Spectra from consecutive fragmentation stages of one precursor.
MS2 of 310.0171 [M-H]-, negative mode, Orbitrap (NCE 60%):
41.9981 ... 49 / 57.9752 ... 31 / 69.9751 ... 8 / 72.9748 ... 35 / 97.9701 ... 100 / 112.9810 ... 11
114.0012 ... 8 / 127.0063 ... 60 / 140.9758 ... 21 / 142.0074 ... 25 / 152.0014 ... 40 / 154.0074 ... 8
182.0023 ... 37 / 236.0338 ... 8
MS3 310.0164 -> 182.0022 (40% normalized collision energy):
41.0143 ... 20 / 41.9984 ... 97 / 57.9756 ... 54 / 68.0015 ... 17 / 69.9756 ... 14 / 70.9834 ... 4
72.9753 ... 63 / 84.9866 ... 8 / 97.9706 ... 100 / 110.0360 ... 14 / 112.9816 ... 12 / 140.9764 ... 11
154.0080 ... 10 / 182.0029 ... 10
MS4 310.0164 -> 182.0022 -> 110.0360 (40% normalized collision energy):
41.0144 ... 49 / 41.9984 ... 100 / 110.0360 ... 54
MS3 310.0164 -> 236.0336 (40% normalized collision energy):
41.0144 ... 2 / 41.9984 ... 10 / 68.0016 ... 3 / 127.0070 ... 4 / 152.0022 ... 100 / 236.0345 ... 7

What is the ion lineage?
C11H9ClN5O2S- -(C5H5ClN2)-> C6H4N3O2S- -(C2OS)-> C4H4N3O-
Which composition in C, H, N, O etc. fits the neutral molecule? C11H10ClN5O2S
Give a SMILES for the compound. C(=O)(CSc1nc(=O)c(C)n[nH]1)Nc1ccc(Cl)cn1
